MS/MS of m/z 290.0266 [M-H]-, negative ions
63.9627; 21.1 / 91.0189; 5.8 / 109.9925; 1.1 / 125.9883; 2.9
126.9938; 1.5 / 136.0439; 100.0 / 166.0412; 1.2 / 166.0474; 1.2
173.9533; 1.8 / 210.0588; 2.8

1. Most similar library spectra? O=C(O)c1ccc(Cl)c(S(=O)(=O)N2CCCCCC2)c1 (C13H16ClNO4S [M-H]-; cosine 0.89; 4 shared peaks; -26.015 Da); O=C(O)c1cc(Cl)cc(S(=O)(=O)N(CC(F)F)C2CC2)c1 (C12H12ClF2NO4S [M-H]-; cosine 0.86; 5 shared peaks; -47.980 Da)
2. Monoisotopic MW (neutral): 291.0332
3. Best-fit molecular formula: C11H14ClNO4S
4. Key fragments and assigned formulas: 136.0439 C4H10NO2S-, 91.0189 C6H3O-, 63.9627 O2S-
5. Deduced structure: CC(C)(C)NS(=O)(=O)c1cc(C(=O)O)ccc1Cl
6. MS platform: Bruker timsTOF Pro 2
7. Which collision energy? 40 eV
8. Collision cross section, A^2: 164.4
